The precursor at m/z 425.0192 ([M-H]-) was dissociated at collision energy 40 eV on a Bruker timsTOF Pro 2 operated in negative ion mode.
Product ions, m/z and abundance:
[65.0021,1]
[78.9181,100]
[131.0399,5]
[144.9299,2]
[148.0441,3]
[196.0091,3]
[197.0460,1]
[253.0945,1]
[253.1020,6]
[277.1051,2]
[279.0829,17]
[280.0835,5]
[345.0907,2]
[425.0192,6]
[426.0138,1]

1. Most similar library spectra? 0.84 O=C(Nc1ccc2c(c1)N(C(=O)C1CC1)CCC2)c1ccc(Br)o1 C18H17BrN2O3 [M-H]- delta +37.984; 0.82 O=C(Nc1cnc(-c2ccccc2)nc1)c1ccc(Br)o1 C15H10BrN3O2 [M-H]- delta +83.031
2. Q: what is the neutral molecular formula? C17H19BrN2O4S
3. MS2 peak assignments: 279.0829 C13H15N2O3S-; 253.1020 C12H17N2O2S-; 131.0399 C5H9NOS-; 78.9181 Br-
4. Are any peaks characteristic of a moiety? 78.9181 = bromide
5. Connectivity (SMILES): Cc1ccc(S(=O)(=O)N2CCCCC2)cc1NC(=O)c1ccc(Br)o1
